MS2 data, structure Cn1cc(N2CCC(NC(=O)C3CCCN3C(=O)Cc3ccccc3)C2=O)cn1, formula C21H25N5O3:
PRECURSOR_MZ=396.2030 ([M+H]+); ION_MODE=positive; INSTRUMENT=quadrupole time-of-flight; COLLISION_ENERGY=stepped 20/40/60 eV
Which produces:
- 70.0655 [100] <C4H8N+>
- 91.0545 [23] <C7H7+>
- 164.0819 [3] <C8H10N3O+>
- 181.1093 [3] <C8H13N4O+>
- 188.1073 [93] <C12H14NO+>
- 216.1025 [65] <C13H14NO2+>
- 278.1607 [4] <C13H20N5O2+>
- 378.1933 [6] <C21H24N5O2+>
- 396.2034 [13] <C21H26N5O3+>
CCS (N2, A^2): 192.8
